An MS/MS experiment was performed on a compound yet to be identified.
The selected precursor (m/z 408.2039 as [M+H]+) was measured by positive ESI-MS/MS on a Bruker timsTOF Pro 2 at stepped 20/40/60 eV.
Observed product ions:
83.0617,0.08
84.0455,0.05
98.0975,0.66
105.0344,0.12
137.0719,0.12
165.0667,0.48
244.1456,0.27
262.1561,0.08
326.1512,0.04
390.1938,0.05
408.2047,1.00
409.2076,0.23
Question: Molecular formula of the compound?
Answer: C22H25N5O3
Question: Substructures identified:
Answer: amide, benzene ring
Question: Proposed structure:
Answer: c1ccc(-c2nc(C3CCCCCN3C(=O)CCc3nc(C4CC4)no3)no2)cc1
